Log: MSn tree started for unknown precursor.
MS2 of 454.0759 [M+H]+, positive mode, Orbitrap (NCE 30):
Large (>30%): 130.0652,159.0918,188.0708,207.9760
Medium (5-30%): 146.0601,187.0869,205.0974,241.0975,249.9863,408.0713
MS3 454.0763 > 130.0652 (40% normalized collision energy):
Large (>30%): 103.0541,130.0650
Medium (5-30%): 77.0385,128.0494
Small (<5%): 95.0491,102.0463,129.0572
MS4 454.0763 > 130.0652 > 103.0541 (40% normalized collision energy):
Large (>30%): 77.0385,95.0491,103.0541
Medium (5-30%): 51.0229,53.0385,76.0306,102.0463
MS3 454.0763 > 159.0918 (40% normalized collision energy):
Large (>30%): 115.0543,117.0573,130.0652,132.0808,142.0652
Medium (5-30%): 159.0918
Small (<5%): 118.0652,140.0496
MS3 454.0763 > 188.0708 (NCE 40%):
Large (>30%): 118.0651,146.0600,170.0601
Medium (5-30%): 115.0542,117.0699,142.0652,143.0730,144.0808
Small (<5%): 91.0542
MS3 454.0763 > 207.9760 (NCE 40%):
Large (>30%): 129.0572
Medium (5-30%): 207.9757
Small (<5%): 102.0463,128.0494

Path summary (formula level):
C22H21BrN3O3+ -(C13H13BrN2O3)-> C9H8N+ -(CHN)-> C8H7+
C22H21BrN3O3+ -(C12H10BrNO3)-> C10H11N2+
C22H21BrN3O3+ -(C11H11BrN2O)-> C11H10NO2+
C22H21BrN3O3+ -(C13H14N2O3)-> C9H7BrN+
{"formula": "C22H20BrN3O3", "class": "Carboxylic acids and derivatives", "smiles": "O=C(CCn1ccc2ccc(Br)cc21)NC(Cc1c[nH]c2ccccc12)C(=O)O"}
